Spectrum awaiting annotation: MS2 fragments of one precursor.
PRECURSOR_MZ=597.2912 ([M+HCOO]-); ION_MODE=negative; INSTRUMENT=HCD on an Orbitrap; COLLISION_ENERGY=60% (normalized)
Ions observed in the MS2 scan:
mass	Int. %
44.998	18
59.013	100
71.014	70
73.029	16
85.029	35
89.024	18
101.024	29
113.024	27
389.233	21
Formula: C29H44O10
Class: Steroids and steroid derivatives / Steroid lactones
Smiles: CC12CCC(OC3OC(CO)C(O)C(O)C3O)CC1(O)CCC1C2CCC2(C)C(C3=CC(=O)OC3)CCC12O
Main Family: Apocynaceae
